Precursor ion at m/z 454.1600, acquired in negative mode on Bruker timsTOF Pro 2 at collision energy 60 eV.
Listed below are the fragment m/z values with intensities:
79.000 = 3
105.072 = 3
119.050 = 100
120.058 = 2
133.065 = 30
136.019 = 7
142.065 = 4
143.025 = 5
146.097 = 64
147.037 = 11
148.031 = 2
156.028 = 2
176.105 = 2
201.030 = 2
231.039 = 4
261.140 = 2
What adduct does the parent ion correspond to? [M+HCOO]-
Parent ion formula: C21H23F3N3O5-
m/z 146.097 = C10H12N-
Formula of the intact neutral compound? C20H22F3N3O3
Total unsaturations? 10
Detected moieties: urea, benzene ring, pyridine, morpholine, trifluoromethyl
Write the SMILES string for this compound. CC1(c2ccccc2)CN(C(=O)NCc2cccnc2OCC(F)(F)F)CCO1
